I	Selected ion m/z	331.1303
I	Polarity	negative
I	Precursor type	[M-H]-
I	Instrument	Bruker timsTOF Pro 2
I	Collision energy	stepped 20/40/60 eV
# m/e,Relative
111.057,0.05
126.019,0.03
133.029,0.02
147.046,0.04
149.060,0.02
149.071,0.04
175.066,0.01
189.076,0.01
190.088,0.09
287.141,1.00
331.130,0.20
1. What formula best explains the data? C17H20N2O5
2. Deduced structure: COc1ccc(C2CCCN2Cc2nc(C(=O)O)co2)c(OC)c1
